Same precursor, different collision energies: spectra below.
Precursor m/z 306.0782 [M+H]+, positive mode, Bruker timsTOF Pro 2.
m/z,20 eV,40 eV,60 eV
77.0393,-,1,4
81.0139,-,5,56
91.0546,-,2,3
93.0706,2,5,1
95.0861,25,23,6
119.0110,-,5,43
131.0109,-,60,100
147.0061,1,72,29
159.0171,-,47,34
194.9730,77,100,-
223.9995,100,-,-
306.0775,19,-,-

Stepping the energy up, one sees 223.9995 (C7H5F3NO2S+) lose its lead to 131.0109 (C6H2F3+).
Can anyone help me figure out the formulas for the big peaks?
223.9995 C7H5F3NO2S+; 194.9730 C6H2F3O2S+; 131.0109 C6H2F3+; 95.0861 C7H11+
What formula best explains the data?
C13H14F3NO2S
Any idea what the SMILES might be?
O=S(=O)(c1ccc(F)c(F)c1F)N1CC2(CCCC2)C1
